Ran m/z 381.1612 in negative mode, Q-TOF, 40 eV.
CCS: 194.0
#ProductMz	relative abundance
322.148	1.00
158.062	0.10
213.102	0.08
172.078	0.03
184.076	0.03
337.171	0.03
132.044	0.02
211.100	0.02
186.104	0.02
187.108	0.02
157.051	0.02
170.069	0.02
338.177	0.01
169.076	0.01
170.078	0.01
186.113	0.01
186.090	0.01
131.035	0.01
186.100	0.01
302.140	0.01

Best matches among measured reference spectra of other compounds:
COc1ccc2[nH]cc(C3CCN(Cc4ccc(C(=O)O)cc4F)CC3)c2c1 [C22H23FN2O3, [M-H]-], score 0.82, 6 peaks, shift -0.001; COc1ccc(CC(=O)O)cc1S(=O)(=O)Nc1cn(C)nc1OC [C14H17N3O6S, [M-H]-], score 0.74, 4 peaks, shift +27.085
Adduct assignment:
[M-H]-
Formula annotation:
C22H23FN2O3
Double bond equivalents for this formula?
12
What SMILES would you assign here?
COc1ccc2[nH]cc(C3CCN(C(C(=O)O)c4ccc(F)cc4)CC3)c2c1
